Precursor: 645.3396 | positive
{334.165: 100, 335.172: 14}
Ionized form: [2M+Na]+. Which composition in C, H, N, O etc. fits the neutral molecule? C17H21N5O. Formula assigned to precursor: C34H42N10NaO2+. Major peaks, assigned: 334.165 C17H21N5NaO+. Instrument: Bruker timsTOF Pro 2. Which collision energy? 20 eV. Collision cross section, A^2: 236.2.
